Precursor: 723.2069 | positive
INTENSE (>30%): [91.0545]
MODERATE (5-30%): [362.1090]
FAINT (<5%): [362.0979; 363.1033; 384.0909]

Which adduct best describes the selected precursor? [2M+H]+. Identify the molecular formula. C18H19NO5S. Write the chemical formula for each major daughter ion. 91.0545 C7H7+. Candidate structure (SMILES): CCS(=O)(=O)c1ccc(C(=O)N(CC(=O)O)Cc2ccccc2)cc1. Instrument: Bruker timsTOF Pro 2. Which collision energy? 40 eV. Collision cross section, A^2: 263.9.
